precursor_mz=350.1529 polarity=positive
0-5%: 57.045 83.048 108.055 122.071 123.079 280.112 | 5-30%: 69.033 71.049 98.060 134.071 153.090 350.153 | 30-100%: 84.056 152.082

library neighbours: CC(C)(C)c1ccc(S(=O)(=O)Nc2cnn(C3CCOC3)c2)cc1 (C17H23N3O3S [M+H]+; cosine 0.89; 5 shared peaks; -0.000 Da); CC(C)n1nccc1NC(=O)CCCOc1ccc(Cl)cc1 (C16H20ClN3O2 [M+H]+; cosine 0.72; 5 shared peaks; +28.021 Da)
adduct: [M+H]+
formula: C17H23N3O3S
fragments: 153.090 C7H11N3O+, 152.082 C7H10N3O+, 84.056 C3H6N3+, 71.049 C4H7O+, 69.033 C4H5O+
smiles: Cc1cc(C)c(C)c(S(=O)(=O)Nc2cnn(C3CCOC3)c2)c1C
instrument: Orbitrap ID-X
collision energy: NCE 30%
